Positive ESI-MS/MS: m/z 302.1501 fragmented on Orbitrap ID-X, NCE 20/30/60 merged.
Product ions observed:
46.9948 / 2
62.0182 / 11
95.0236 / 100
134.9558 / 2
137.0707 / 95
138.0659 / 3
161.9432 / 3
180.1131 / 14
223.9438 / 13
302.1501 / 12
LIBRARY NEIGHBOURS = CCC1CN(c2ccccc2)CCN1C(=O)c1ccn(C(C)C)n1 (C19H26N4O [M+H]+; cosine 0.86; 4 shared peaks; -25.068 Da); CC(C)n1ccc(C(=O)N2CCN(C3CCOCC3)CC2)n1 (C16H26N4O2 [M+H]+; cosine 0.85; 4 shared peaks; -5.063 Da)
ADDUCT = [M+H]+
NEUTRAL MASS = 301.1426
CANDIDATE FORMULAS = C16H19N3O3 (+0.6 ppm), C11H22F3N3OS (-2.5 ppm), C12H23F3NO2P (+3.2 ppm), C11H20ClN7O (+3.4 ppm), C14H24NO4P (-4.9 ppm); 16 CHNOPSFCl formulas within 5 ppm
FORMULA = C16H19N3O3
FRAGMENTS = 180.1131 C9H14N3O+; 138.0659 C6H8N3O+; 137.0707 C7H9N2O+; 95.0236 C4H3N2O+
GROUPS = amide, phenol, benzene ring, pyrazole
SMILES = CC(C)n1cc(C(=O)N2CCOc3cc(O)ccc3C2)cn1
NAME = 4-[1-(propan-2-yl)-1H-pyrazole-4-carbonyl]-2,3,4,5-tetrahydro-1,4-benzoxazepin-8-ol
